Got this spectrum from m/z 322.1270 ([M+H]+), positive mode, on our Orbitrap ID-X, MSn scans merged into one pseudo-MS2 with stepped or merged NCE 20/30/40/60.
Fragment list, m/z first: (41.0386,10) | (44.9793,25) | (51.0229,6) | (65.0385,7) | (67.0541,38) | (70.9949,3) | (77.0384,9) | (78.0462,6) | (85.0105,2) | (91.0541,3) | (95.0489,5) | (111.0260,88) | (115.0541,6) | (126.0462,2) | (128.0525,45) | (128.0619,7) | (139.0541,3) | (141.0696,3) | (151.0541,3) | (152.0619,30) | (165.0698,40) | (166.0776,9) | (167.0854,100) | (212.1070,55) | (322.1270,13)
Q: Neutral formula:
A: C20H19NOS
Q: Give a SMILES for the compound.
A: O=C(Cc1ccc(-c2ccccc2)cc1)NCCc1cccs1
